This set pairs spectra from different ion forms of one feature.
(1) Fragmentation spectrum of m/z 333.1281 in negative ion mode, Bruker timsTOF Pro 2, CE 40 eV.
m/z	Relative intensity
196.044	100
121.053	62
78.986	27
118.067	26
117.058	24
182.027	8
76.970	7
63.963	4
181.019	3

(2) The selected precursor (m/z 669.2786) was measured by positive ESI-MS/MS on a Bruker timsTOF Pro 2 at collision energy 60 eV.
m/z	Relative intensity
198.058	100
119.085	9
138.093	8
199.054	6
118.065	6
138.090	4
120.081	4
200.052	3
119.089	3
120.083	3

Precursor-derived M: 334.1354 from 333.1281 as [M-H]-; 334.1357 from 669.2786 as [2M+H]+.
1. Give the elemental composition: C17H22N2O3S
2. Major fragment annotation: from the [M-H]- precursor, 196.044 C9H10NO2S-; 121.053 C7H7NO-; 118.067 C8H8N-; 117.058 C8H7N-; 78.986 CH3O2S-
3. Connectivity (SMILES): COc1cc(C)ccc1NC(C)c1ccc(NS(C)(=O)=O)cc1
4. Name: N-(4-{1-[(2-methoxy-4-methylphenyl)amino]ethyl}phenyl)methanesulfonamide
